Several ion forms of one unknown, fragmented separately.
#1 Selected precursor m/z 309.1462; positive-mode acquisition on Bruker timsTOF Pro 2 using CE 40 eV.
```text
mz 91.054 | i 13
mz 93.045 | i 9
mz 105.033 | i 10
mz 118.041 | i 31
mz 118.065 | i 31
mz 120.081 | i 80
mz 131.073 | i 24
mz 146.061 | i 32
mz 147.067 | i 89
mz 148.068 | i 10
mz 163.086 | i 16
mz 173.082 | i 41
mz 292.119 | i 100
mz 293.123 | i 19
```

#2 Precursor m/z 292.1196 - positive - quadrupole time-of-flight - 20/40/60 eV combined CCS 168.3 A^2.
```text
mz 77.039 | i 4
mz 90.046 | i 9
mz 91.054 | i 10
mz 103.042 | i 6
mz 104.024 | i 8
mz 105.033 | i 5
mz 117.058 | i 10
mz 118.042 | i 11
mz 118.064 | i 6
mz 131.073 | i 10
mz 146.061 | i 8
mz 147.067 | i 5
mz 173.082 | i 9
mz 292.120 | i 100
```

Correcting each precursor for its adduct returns 308.1389 from 309.1462 as [M+H]+; 308.1389 from 292.1196 as [M+H-NH3]+.
FORMULA	C16H16N6O
FRAGMENTS	from the [M+H-NH3]+ precursor, 173.082 C9H9N4+, 131.073 C9H9N+, 118.042 C6H4N3+, 117.058 C8H7N+, 90.046 C7H6+
SMILES	N#Cc1nccnc1N1CCN(c2ccc(C(N)=O)cc2)CC1
